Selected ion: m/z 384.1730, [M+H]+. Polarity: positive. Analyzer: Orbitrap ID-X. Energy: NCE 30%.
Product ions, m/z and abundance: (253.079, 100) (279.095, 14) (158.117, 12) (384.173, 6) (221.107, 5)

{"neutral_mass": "383.1667", "formula": "C21H25N3O2S", "precursor_ion": "C21H26N3O2S+", "class": "Organoheterocyclic compounds > Benzothiazepines > Dibenzothiazepines", "smiles": "OCCOCCN1CCN(C2=Nc3ccccc3Sc3ccccc32)CC1", "name": "quetiapine"}
